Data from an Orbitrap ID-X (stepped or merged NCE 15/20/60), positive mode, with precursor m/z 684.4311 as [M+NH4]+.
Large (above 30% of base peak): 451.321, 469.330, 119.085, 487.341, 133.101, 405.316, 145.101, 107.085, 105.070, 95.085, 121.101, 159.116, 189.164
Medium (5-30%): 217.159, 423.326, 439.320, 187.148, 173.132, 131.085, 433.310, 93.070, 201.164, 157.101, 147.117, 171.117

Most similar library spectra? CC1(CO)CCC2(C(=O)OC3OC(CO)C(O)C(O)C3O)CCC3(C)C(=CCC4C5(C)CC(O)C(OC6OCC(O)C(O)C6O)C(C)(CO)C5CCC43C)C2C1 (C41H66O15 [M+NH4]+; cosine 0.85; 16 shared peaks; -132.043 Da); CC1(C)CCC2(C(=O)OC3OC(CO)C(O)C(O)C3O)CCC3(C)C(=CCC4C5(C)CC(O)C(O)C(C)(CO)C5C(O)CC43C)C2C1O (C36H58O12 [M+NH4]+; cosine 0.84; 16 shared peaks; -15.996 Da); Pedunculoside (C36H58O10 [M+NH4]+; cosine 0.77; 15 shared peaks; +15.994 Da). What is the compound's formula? C36H58O11. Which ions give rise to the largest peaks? 469.330 C30H45O4+; 451.321 C30H43O3+; 119.085 C9H11+. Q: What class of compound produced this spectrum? Lipids and lipid-like molecules > Prenol lipids > Terpene glycosides. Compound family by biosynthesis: Terpenoids / Triterpenoids. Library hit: chebuloside II. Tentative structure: C1(O)C(O)CC2(C)C(C(O)CC3(C)C2CC=C2C4CC(C)(C)CCC4(C(=O)OC4OC(CO)C(O)C(O)C4O)CCC23C)C1(C)CO. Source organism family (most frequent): Combretaceae.
